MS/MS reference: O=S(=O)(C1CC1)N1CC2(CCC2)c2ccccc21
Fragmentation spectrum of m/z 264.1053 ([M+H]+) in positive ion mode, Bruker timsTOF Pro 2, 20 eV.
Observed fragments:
Small peaks (below 5%): [149.0458]
Mid-size peaks (5-30%): [179.1066 / 219.0277]
Big peaks (above 30% of base peak): [130.0662 / 160.1100 [C11H14N+]]
CCS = 221.6
